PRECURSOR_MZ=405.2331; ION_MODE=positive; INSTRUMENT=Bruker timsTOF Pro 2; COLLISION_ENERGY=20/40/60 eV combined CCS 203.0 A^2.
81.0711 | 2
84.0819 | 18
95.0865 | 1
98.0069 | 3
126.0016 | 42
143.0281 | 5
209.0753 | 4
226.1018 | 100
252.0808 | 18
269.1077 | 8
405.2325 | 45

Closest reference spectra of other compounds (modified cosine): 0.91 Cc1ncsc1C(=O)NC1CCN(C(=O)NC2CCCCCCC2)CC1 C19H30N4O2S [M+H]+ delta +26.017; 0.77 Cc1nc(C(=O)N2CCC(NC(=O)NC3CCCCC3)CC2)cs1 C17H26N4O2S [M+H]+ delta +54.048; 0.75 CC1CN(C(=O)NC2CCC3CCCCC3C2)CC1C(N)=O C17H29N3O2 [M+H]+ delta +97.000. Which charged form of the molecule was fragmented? [M+H]+. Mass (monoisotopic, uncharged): 404.2246. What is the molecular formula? C21H32N4O2S. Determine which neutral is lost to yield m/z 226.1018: C11H17NO. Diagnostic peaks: 84.0819 = tetrahydropyridinium (piperidine type). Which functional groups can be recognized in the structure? amide, urea, piperidine, thiazole. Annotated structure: Cc1ncsc1C(=O)NC1CCN(C(=O)NC2CCC3CCCCC3C2)CC1.
